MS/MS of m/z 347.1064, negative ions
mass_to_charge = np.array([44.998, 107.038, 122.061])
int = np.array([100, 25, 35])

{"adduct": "[M+HCOO]-", "candidate_formulas": "C14H20FO4P (-0.4 ppm), C16H18N2O2S (-2.3 ppm), C24H14 (-4.5 ppm); 25 CHNOPSFCl formulas within 5 ppm", "formula": "C16H18N2O2S", "fragments": "122.061 C7H8NO-, 107.038 C6H5NO-", "smiles": "COc1cccc(NC(=O)NCC2(c3cccs3)CC2)c1", "instrument": "Orbitrap ID-X", "collision_energy": "NCE 60"}
